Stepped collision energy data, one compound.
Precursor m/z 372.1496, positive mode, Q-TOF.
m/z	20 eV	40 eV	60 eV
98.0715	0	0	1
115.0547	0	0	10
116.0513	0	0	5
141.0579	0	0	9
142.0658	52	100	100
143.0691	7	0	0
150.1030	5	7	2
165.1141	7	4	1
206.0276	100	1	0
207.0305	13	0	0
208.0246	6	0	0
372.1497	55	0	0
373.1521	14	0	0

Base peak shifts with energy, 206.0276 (C10H8NO2S+) first, then 142.0658 (C10H8N+) at the top of the ramp.
Note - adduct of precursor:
[M+H]+
Write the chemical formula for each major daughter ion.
206.0276 C10H8NO2S+, 142.0658 C10H8N+
State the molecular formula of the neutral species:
C18H21N5O2S
What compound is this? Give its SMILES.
CCc1nc2n(n1)CCCC2NS(=O)(=O)Cc1cccc2cccnc12
